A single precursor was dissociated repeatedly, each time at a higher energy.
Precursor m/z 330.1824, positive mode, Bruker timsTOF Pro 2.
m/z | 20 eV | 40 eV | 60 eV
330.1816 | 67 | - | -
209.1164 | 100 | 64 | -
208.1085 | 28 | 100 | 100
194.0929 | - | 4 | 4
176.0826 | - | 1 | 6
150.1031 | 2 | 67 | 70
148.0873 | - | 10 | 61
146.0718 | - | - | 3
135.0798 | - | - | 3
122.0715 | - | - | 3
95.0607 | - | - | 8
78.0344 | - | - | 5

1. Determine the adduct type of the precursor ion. [M+H]+
2. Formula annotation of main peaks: 208.1085 C10H14N3O2+, 150.1031 C8H12N3+, 148.0873 C8H10N3+
3. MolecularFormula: C18H23N3O3
4. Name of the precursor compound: methyl 3-[1-(2,3-dimethylphenoxy)ethyl]-5H,6H,7H,8H-[1,2,4]triazolo[4,3-a]pyridine-7-carboxylate
5. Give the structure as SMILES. COC(=O)C1CCn2c(nnc2C(C)Oc2cccc(C)c2C)C1
